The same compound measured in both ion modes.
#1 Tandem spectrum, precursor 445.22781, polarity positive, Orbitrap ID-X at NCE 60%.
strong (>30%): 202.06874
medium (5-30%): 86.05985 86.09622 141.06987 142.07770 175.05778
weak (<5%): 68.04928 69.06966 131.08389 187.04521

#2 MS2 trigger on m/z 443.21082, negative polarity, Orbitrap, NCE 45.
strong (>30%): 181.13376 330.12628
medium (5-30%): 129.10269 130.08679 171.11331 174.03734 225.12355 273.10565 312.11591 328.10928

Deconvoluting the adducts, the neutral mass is 444.2205 from 445.22781 as [M+H]+, 444.2181 from 443.21082 as [M-H]-.
{"formula": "C23H32N4O3S", "fragments": "from the [M+H]+ precursor, 202.06874 C12H12NS+; 86.09622 C5H12N+; 86.05985 C4H8NO+", "smiles": "c1cc(-c2scnc2C)ccc1C(C)NC(=O)C1CC(O)CN1C(=O)C(N)C(C)(C)C", "name": "E3 ligase Ligand 1A"}
